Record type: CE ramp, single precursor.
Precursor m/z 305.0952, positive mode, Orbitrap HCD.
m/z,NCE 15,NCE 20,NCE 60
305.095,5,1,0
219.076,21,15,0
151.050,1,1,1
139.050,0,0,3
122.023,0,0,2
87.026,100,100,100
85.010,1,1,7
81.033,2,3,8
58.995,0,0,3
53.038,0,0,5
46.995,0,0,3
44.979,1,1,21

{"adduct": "[M+H]+", "fragments": "219.076 C11H11N2O3+, 87.026 C4H7S+, 44.979 CHS+", "formula": "C15H16N2O3S", "smiles": "O=C(NCc1ccco1)c1ccnc(OC2CCSC2)c1"}
